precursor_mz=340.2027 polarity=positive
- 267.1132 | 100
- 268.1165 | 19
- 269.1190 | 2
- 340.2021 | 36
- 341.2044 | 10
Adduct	[M+H]+
Formula	C20H25N3O2
Fragments	267.1132 C16H15N2O2+
Rdbe	10
Smiles	CCC(C)NC(=O)c1ccc(NC(=O)CCc2ccncc2)c(C)c1
Instrument	Bruker timsTOF Pro 2
Collision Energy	20 eV
Ccs	179.3
